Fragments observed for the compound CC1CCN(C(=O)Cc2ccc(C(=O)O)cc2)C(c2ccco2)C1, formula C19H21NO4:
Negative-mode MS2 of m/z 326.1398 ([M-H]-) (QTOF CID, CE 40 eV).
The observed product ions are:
91.055 | 12 (C7H7-)
117.035 | 3 (C8H5O-)
121.066 | 2 (C8H9O-)
135.081 | 6 (C9H11O-)
162.092 | 3 (C10H12NO-)
164.108 | 100 (C10H14NO-)
242.119 | 56 (C15H16NO2-)
